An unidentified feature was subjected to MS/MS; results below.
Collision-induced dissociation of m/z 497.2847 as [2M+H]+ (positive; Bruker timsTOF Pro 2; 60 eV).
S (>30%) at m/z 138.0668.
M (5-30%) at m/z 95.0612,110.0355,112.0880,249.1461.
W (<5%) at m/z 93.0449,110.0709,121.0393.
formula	C11H16N6O
smiles	O=C(Nc1cnn(CC)c1)Nc1c(C)n[nH]c1C
